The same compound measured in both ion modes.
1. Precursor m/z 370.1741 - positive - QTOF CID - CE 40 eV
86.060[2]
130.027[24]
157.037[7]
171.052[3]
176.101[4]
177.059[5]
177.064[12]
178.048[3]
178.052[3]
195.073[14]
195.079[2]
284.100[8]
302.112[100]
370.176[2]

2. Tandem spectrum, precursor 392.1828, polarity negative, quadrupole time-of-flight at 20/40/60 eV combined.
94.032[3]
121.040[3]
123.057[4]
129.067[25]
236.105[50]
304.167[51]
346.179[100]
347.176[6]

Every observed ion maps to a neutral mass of 347.1849 from 370.1741 as [M+Na]+, 347.1846 from 392.1828 as [M+HCOO]-.
Question: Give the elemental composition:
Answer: C18H25N3O4
Question: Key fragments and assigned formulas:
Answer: from the [M+HCOO]- precursor, 346.179 C18H24N3O4-; 304.167 C16H22N3O3-; 236.105 C11H14N3O3-; 129.067 C5H9N2O2-; 123.057 C6H7N2O-
Question: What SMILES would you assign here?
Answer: CC(=O)N1CCOCC1C(=O)NCc1cccnc1OC1CCCC1
